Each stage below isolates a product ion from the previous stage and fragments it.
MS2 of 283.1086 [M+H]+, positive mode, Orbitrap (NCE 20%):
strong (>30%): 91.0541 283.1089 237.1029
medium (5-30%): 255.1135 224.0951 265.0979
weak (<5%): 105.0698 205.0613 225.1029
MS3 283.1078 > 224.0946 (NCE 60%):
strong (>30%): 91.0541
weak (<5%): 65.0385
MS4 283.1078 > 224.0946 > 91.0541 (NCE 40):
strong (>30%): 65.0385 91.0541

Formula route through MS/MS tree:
C16H15N2O3+ -(C2H3O2)-> C14H12N2O+ -(C7H5N2O)-> C7H7+
Formula: C16H14N2O3
Name: bendazac
Smiles: O=C(O)COc1nn(Cc2ccccc2)c2ccccc12
